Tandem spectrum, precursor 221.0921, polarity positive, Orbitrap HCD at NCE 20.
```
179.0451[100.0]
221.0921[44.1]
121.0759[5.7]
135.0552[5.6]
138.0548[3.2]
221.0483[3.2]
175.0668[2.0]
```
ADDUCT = [M+H]+
CANDIDATE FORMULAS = C11H12N2O3 (+0.1 ppm), C9H14F2N2S (+1.1 ppm), C6H13ClN6O (+4.0 ppm)
FORMULA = C11H12N2O3
SMILES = CC(C)n1c(=O)[nH]c2ccc(C(=O)O)cc21
